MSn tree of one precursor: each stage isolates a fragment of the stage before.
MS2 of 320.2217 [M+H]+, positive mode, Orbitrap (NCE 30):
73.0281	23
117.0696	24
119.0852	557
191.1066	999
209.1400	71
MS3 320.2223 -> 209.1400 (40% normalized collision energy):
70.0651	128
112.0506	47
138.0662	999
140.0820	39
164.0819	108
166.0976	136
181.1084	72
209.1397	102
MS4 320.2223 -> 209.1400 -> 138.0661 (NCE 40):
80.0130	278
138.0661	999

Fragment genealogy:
C19H30NO3+ -(C7H11O)-> C12H19NO2+
{"formula": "C19H29NO3", "smiles": "Cc1cc(C2OCCO2)c(C)cc1CNC1CCOC(C)(C)C1"}
